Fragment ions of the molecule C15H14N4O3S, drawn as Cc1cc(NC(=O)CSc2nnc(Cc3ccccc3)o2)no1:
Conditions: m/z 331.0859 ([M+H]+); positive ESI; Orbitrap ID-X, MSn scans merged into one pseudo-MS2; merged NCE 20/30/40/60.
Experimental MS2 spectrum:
Product m/z:
43.018 58.040 65.038 84.044 91.054 99.055 115.054 117.070 131.015 133.076 139.050 173.071 191.082 213.044 233.038 331.086
I(rel):
10 20 20 10 100 16 25 34 18 23 35 18 12 49 18 34
ann:
[C2H3O+] - - [C4H6NO+] [C7H7+] [C4H7N2O+] - - [C3H5N3OS+] [C8H9N2+] [C6H7N2O2+] - - [C7H9N4O2S+] [C11H9N2O2S+] [C15H15N4O3S+]
